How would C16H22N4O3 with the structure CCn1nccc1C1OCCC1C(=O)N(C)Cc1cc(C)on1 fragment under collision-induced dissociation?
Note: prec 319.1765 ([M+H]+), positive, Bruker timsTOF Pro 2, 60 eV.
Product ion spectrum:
96.0447 100 C5H6NO+
97.0286 85 C5H5O2+
81.0447 42 C4H5N2+
119.0605 42 C7H7N2+
95.0239 41 C4H3N2O+
69.0333 25 C4H5O+
92.0497 24 C6H6N+
109.0757 17 C6H9N2+
CCS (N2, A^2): 170.8
